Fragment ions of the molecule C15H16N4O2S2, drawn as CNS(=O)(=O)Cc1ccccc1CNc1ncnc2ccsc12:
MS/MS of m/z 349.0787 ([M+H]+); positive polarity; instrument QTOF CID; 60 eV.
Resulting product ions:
msms = [(78.0470, 23, "C6H6+"), (103.0550, 45, "C8H7+"), (104.0626, 66, "C8H8+"), (105.0707, 100, "C8H9+"), (135.0018, 27, "C6H3N2S+"), (136.0100, 76, "C6H4N2S+"), (152.0282, 45, "C6H6N3S+"), (240.0600, 53, "C13H10N3S+")]
